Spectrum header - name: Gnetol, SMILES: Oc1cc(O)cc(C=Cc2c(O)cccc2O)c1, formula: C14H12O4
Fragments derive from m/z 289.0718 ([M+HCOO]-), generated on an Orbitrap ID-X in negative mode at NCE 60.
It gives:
131.050 = 0.57
133.029 = 0.43
157.066 = 0.46
159.045 = 0.49
175.076 = 0.53
181.066 = 0.30
199.076 = 0.43
225.056 = 1.00
